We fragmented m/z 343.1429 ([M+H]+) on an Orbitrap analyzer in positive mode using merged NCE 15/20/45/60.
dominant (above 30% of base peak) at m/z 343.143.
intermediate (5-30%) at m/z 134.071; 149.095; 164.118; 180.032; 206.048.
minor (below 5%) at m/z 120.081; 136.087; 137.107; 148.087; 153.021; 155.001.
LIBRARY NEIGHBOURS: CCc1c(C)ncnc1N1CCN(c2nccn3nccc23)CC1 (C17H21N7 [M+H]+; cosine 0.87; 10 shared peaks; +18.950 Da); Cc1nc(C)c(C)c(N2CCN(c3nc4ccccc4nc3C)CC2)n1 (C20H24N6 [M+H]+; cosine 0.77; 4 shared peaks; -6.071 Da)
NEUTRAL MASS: 342.1360
CANDIDATE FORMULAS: C12H24F2N4OS2 (-1.0 ppm), C17H19ClN6 (-1.0 ppm), C11H20F2N4O6 (+1.6 ppm), C20H17F3N2 (+3.6 ppm); 32 CHNOPSFCl formulas within 5 ppm
FORMULA: C17H19ClN6
GROUPS: nitrile, pyridine, piperazine, pyrimidine, aryl chloride
NAME: 5-Chloro-6-[4-(5-ethyl-6-methylpyrimidin-4-yl)piperazin-1-yl]pyridine-3-carbonitrile
SMILES: CCc1c(C)ncnc1N1CCN(c2ncc(C#N)cc2Cl)CC1
